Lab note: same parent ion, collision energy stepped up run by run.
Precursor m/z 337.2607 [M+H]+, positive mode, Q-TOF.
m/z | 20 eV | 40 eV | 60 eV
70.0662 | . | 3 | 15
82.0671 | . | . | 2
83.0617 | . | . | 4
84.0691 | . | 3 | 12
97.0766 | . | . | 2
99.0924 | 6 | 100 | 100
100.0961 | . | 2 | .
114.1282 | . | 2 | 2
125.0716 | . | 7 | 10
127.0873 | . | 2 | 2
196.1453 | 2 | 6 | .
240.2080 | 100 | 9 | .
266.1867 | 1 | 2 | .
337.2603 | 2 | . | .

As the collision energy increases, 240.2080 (C13H26N3O+) gives way to 99.0924 (C5H11N2+) as the dominant ion.
Peak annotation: 240.2080 C13H26N3O+, 99.0924 C5H11N2+, 84.0691 C4H8N2+, 70.0662 C4H8N+
Assigned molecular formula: C18H32N4O2
Inferred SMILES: C=CC(C)NC(=O)N1CCN(CC(=O)N2CC(C)CC(C)C2)CC1
Name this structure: N-(but-3-en-2-yl)-4-[2-(3,5-dimethylpiperidin-1-yl)-2-oxoethyl]piperazine-1-carboxamide
